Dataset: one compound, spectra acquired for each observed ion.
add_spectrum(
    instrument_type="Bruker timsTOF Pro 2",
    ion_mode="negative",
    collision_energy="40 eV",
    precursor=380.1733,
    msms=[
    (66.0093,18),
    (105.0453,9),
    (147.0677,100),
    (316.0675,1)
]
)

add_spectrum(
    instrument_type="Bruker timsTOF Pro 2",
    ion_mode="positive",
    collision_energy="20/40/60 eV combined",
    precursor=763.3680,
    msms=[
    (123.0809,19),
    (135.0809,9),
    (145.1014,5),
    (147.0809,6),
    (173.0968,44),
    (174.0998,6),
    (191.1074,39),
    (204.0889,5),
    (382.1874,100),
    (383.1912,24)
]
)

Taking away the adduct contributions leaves 381.1806 from 380.1733 as [M-H]-, 381.1804 from 763.3680 as [2M+H]+.
{"formula": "C20H23N5O3", "fragments": "from the [2M+H]+ precursor, 382.1874 C20H24N5O3+; 191.1074 C12H15O2+; 173.0968 C12H13O+; 135.0809 C9H11O+; 123.0809 C8H11O+", "smiles": "Cc1ccc(CNC(=O)c2nc3nc(C)cc(C)n3n2)c(OC2CCOC2)c1"}
